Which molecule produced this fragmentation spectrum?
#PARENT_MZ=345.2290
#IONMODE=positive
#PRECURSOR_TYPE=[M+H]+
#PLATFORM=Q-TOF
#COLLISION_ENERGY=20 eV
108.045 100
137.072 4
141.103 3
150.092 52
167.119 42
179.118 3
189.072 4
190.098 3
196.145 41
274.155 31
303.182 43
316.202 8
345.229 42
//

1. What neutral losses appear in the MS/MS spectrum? C3H6 (propene) to 303.182
2. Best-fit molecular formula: C19H28N4O2
3. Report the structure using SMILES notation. O1CCCC(CNCc2ccc(OC(C)C)nc2)C1c1ccnn1C
